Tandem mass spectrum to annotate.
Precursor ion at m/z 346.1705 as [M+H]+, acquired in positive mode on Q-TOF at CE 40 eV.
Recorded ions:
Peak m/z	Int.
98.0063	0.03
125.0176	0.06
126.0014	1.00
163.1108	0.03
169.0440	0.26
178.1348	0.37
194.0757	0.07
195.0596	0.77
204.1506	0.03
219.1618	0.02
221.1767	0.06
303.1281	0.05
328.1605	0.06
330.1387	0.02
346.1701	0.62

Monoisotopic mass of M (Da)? 345.1623. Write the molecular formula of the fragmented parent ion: C17H24N5OS+. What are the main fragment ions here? 195.0596 C9H11N2OS+, 178.1348 C10H16N3+, 126.0014 C5H4NOS+. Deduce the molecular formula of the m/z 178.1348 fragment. C10H16N3+. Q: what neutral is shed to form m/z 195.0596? C8H13N3. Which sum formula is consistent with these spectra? C17H23N5OS. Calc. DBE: 9. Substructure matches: amide, aniline nitrogen, piperazine, thiazole, pyrimidine. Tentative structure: Cc1cc(N2CCN(C(=O)c3csc(C)n3)CC2)nc(C(C)C)n1.
